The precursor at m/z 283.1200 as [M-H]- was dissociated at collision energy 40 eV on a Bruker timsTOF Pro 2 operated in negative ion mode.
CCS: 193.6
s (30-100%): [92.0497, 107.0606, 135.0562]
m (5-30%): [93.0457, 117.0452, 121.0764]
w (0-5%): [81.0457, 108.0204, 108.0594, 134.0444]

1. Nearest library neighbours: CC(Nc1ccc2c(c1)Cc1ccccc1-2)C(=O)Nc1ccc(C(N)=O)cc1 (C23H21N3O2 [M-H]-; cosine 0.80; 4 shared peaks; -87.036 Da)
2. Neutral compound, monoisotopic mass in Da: 284.1273
3. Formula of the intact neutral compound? C15H16N4O2
4. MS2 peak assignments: 135.0562 C7H7N2O-; 121.0764 C7H9N2-; 117.0452 C7H5N2-; 107.0606 C6H7N2-; 93.0457 C5H5N2-; 92.0497 C6H6N-; 81.0457 C4H5N2-
5. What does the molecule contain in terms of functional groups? amide; benzene ring; imidazole
6. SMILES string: NC(=O)c1ccc(NC(=O)C2CCc3nccn3C2)cc1
